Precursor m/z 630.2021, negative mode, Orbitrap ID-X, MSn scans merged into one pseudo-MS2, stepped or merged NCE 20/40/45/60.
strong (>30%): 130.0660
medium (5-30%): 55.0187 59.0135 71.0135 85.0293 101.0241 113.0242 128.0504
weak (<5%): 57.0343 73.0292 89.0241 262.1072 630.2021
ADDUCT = [M-H]-
CANDIDATE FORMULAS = C36H33F3NO4P (-0.9 ppm), C29H35Cl2F4N5O2 (-1.6 ppm), C27H37NO16 (-2.9 ppm), C32H39Cl2F4NOS (+4.5 ppm); 398 CHNOPSFCl formulas within 5 ppm
FORMULA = C27H37NO16
PRECURSOR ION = C27H36NO16-
DIAGNOSTIC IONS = 113.0242 = hexuronic-acid or hexose ring fragment, 59.0135 = acetate or sugar cross-ring ion
CLASS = Indolyl carboxylic acids and derivatives
SMILES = O=C(O)Cc1cn(C2OCC(OC3OC(CO)C(O)C(O)C3O)C(O)C2OC2OC(CO)C(O)C(O)C2O)c2ccccc12
